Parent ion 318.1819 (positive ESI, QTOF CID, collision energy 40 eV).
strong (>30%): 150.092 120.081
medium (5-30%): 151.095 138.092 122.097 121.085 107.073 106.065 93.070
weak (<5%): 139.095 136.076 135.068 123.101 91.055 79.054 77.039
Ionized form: [M+H]+. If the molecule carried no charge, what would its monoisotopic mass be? 317.1739. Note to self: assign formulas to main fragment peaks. 150.092 C9H12NO+, 138.092 C8H12NO+, 122.097 C8H12N+, 120.081 C8H10N+, 107.073 C7H9N+, 106.065 C7H8N+, 77.039 C6H5+. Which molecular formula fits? C17H23N3O3. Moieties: amide; lactam; methoxy; pyridine. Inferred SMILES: COc1nc(C)cc(C)c1CNC(=O)C1CC(=O)N(C2CC2)C1.
